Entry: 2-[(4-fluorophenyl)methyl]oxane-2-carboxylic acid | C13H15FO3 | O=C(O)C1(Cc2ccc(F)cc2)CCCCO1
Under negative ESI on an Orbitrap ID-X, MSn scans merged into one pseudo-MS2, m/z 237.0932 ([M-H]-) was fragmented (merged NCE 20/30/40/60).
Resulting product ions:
83.050; 21 = C5H7O- | 95.030; 27 = C6H4F- | 109.046; 372 = C7H6F- | 135.061; 21 = C9H8F- | 161.077; 39 = C11H10F- | 163.092; 24 = C11H12F- |
191.087; 97 = C12H12FO- | 193.103; 199 = C12H14FO- | 237.092; 999 = C13H14FO3-
